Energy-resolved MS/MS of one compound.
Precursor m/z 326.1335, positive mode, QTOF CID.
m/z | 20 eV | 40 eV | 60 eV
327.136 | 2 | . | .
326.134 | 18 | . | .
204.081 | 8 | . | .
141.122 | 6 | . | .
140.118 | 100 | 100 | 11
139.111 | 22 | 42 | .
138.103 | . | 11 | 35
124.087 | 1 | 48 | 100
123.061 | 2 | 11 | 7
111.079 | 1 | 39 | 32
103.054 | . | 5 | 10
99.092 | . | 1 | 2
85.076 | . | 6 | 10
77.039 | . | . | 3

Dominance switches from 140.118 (C7H14N3+) to 124.087 (C6H10N3+) across the collision energy range.
{"adduct": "[M+H]+", "fragments": "140.118 C7H14N3+, 138.103 C7H12N3+, 124.087 C6H10N3+, 123.061 C8H8F+, 103.054 C8H7+", "formula": "C15H20FN3O2S", "smiles": "CC(C)c1nnc(CS(=O)(=O)C(C)c2ccc(F)cc2)n1C"}
